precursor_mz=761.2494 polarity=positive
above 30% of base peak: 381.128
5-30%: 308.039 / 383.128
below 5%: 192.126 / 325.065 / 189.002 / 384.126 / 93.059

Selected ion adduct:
[2M+H]+
Top-ranked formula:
C18H21FN2O4S
Q: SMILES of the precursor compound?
COc1ccc(S(=O)(=O)Nc2ccc(C(=O)NCC(C)C)cc2)c(F)c1
Molecule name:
4-(2-fluoro-4-methoxybenzenesulfonamido)-N-(2-methylpropyl)benzamide
Instrument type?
Bruker timsTOF Pro 2
Which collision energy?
20/40/60 eV combined
CCS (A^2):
274.8
